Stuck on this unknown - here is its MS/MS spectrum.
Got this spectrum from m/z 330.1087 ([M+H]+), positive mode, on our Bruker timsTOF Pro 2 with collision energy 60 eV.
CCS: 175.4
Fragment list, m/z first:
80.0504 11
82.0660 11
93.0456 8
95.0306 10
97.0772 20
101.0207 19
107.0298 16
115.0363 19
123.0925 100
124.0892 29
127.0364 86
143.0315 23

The [M+H]+ assignment implies a neutral mass of 330.1087 - 1.0073 = 329.1014 Da.
Accurate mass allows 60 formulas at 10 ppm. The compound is C14H17F2N3O2S (+1.4 ppm, 7 rings plus double bonds).
Main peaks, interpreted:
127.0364 C7H5F2+, loss of C7H13N3O2S
115.0363 C6H5F2+, loss of C8H13N3O2S
97.0772 C5H9N2+, loss of C9H9F2NO2S
These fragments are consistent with N-[1-(1,5-dimethyl-1H-pyrazol-4-yl)ethyl]-2,4-difluoro-5-methylbenzene-1-sulfonamide, C14H17F2N3O2S (Cc1cc(S(=O)(=O)NC(C)c2cnn(C)c2C)c(F)cc1F).
Record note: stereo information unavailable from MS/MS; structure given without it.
